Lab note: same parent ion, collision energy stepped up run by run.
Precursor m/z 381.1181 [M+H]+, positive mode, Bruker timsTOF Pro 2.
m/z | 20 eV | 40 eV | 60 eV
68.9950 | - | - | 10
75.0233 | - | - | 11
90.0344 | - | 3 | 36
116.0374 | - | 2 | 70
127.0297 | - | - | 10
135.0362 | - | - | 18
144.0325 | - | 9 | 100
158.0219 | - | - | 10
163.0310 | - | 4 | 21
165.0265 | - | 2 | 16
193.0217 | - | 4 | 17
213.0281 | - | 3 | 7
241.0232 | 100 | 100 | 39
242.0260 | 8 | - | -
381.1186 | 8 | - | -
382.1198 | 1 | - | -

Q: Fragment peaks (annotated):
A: 241.0232 C10H4F3N2O2+, 116.0374 C7H4N2+, 90.0344 C6H4N+, 75.0233 C6H3+, 68.9950 CF3+
Q: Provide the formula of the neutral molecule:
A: C17H15F3N4O3
Q: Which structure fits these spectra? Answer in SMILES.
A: N#CC1(CNC(=O)c2cccc(-c3noc(C(F)(F)F)n3)c2)CCOCC1
Q: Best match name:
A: N-[(4-cyanooxan-4-yl)methyl]-3-[5-(trifluoromethyl)-1,2,4-oxadiazol-3-yl]benzamide
